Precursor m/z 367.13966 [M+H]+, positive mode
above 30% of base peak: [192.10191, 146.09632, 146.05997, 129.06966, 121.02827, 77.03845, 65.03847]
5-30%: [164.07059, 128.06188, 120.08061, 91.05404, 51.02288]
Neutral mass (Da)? 366.1328
Formula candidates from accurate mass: C15H22F3N2O3P (+1.0 ppm), C19H18N4O4 (-1.2 ppm), C21H25Cl2F (+1.8 ppm), C14H27ClN4OS2 (+2.5 ppm), C14H27ClF3O3P (-4.0 ppm); 49 CHNOPSFCl formulas within 5 ppm
What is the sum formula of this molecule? C19H18N4O4
Loss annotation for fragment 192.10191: C8H5N3O2
Any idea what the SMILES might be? CC(C(=O)NC(Cc1ccccc1)C(=O)O)n1nnc2ccccc2c1=O
Instrument: Orbitrap ID-X, MSn scans merged into one pseudo-MS2
CE: stepped or merged NCE 15/20/40/60
